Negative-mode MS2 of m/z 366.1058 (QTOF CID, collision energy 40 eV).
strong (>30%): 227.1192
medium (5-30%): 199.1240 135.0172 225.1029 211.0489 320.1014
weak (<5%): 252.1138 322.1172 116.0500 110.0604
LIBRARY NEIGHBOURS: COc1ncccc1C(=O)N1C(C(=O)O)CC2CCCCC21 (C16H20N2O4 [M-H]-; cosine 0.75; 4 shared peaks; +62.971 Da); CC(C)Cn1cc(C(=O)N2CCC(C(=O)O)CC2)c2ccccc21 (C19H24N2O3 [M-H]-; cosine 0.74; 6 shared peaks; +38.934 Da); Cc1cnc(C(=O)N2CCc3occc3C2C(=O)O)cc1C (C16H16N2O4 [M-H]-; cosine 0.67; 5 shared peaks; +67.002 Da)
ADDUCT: [M-H]-
NEUTRAL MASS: 367.1144
FORMULA: C17H16F3N3O3
PRECURSOR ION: C17H15F3N3O3-
FRAGMENTS: 320.1014 C16H13F3N3O-; 252.1138 C15H14N3O-; 225.1029 C14H13N2O-; 211.0489 C10H6F3N2-; 135.0172 C4H2F3N2-
NEUTRAL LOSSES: CH2O2 (formic acid (or H2O + CO)) to 320.1014
GROUPS: carboxylic acid, amide, benzene ring, piperidine, pyrazole, trifluoromethyl
SMILES: O=C(O)C1CCCCN1C(=O)c1cccc(-n2ccc(C(F)(F)F)n2)c1
